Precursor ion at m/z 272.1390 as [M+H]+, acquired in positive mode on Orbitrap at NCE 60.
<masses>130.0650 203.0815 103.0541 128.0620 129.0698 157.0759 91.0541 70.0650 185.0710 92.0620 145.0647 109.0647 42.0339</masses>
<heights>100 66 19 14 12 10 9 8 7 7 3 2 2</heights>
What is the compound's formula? C15H17N3O2. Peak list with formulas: 157.0759 C10H9N2+; 91.0541 C7H7+; 70.0650 C4H8N+. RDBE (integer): 9. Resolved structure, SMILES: Cc1ccc(-c2cc(C(=O)NC3(CO)CC3)[nH]n2)cc1.
